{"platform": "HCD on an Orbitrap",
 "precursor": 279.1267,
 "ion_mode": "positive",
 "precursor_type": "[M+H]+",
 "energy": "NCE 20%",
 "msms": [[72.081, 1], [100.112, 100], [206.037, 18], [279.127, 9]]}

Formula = C15H19ClN2O
Precursor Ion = C15H20ClN2O+
Neutral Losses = C4H11N (diethylamine) to 206.037
Smiles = CCN(CC)CCOc1ccc(Cl)c2cccnc12
Name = 2-((5-Chloroquinolin-8-yl)oxy)-N,N-diethylethan-1-amine
